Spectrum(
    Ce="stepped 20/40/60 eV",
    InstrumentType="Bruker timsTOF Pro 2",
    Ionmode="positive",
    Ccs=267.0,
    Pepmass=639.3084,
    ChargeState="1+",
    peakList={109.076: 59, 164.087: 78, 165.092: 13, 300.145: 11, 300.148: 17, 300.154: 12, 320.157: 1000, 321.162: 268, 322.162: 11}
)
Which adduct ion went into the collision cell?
[2M+H]+
What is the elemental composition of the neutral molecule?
C17H19F2N3O
Which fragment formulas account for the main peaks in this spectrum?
320.157 C17H20F2N3O+, 164.087 C10H11FN+, 109.076 C6H9N2+
Which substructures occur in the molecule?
amide, benzene ring, pyrrolidine, pyrazole, aryl fluoride
Connectivity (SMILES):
Cc1n[nH]c(C)c1CC(=O)N1CCC(F)(c2ccccc2F)C1
